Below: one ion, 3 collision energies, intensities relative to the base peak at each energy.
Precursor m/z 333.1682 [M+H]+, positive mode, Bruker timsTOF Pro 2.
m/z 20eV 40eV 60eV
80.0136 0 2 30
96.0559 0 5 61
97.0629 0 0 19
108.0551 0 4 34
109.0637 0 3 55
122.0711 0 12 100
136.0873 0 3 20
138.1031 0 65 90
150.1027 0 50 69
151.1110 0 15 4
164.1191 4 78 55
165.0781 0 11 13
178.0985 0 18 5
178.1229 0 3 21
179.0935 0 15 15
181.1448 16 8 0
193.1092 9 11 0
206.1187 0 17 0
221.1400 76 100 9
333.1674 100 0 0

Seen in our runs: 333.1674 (C15H21N6O3+) tops the low-energy scan, 122.0711 (C6H8N3+) tops the high-energy scan.
1. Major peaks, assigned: 193.1092 C9H13N4O+; 181.1448 C9H17N4+; 179.0935 C8H11N4O+; 178.0985 C9H12N3O+; 165.0781 C7H9N4O+; 164.1191 C9H14N3+; 150.1027 C8H12N3+; 138.1031 C7H12N3+
2. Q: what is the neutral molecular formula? C15H20N6O3
3. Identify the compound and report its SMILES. CC(NC(=O)Cn1[nH]c(=O)ccc1=O)c1nnc2n1CCCCC2
